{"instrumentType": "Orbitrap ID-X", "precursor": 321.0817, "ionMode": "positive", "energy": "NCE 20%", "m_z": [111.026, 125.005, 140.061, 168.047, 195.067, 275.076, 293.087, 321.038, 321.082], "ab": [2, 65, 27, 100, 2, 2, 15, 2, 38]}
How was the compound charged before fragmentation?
[M+H]+
neutral_monoisotopic_mass:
320.0743
Formula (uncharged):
C14H13FN4O2S
Main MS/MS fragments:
168.047 C8H10NOS+; 140.061 C6H7FN3+; 125.005 C6H5OS+
From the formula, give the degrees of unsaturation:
10
Connectivity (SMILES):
Cc1csc(C(=O)N2CCN(c3ncc(F)cn3)C(=O)C2)c1
What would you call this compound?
1-(5-fluoropyrimidin-2-yl)-4-(4-methylthiophene-2-carbonyl)piperazin-2-one
